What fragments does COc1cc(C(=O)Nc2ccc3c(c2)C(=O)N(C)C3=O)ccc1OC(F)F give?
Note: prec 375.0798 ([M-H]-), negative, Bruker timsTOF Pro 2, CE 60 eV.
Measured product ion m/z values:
tall, >30%: 309.052 [C16H9N2O5-]	138.012 [C7H3FO2-]	90.011	118.006	158.018 [C7H4F2O2-]	108.022	175.051 [C9H7N2O2-]
medium, 5-30%: 89.003	201.031 [C10H5N2O3-]	281.056 [C15H9N2O4-]	105.021	110.017
